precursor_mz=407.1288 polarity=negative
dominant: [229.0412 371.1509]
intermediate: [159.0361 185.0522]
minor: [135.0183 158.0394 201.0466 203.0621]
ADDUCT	[M+Cl]-
CANDIDATE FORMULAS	C19H21FN4O3 (-1.0 ppm), C12H27ClFN6O2P (-3.1 ppm), C13H27Cl2FN6O (-3.6 ppm), C13H28N2O8S (+7.4 ppm); 84 CHNOPSFCl formulas within 10 ppm
FORMULA	C19H21FN4O3
RDBE	11
SMILES	O=C(Nc1ccc(Oc2cccc(F)c2)nc1)N1CCN2CCOCC2C1
NAME	N-[6-(3-fluorophenoxy)pyridin-3-yl]-octahydropyrazino[2,1-c][1,4]oxazine-8-carboxamide
INSTRUMENT	Bruker timsTOF Pro 2
COLLISION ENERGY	40 eV
CCS	283.2
